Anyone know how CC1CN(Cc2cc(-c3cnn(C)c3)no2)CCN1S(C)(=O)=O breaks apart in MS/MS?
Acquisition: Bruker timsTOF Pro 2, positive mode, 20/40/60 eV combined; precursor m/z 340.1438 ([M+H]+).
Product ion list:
Mz = { 84.0817, 97.0769, 108.0567, 111.0925, 112.1001, 113.1081, 134.0721, 162.0675, 163.0753, 164.0831, 191.0859, 261.1589, 262.1666, 340.1443 };
rel = { 3.4, 4.8, 3.0, 11.3, 4.0, 3.4, 6.4, 15.8, 2.8, 2.0, 100.0, 3.2, 2.7, 35.9 };
